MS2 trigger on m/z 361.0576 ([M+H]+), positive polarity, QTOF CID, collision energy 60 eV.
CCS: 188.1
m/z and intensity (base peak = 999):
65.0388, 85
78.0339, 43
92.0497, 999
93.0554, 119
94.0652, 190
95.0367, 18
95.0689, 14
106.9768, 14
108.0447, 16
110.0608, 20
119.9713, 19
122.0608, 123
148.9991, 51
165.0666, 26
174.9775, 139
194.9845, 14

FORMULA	C13H11F3N4O3S
SMILES	COc1ncccc1CNC(=O)C(=O)Nc1nc(C(F)(F)F)cs1
NAME	N'-[(2-methoxypyridin-3-yl)methyl]-N-[4-(trifluoromethyl)-1,3-thiazol-2-yl]ethanediamide
